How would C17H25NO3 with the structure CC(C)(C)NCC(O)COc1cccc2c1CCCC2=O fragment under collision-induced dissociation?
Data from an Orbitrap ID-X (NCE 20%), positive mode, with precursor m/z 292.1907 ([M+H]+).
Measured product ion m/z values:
56.049;2.0 <C3H6N+>|57.070;3.7 <C4H9+>|74.060;5.6 <C3H8NO+>|189.091;3.9 <C12H13O2+>|201.092;10.0 <C13H13O2+>|236.129;100.0 <C13H18NO3+>|292.192;24.1 <C17H26NO3+>.
